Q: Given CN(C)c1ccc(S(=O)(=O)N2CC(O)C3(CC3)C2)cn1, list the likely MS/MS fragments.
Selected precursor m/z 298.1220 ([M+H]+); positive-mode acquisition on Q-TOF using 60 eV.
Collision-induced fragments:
122.084:100%
121.077:92%
107.061:30%
94.066:27%
80.050:19%
82.066:13%
139.087:10%
79.043:10%
